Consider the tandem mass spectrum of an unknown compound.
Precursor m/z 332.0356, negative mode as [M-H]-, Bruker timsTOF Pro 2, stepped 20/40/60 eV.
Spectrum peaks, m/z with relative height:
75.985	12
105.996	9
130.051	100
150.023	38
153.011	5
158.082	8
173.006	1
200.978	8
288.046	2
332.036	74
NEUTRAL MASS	333.0438
PRECURSOR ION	C13H15ClNO5S-
FRAGMENTS	150.023 C4H8NO3S-, 130.051 C5H8NO3-, 75.985 CH2NOS-
FORMULA	C13H16ClNO5S
RDBE	6
GROUPS	carboxylic acid, sulfonamide, benzene ring, morpholine, aryl chloride
SMILES	O=C(O)C1CN(S(=O)(=O)CCc2cccc(Cl)c2)CCO1
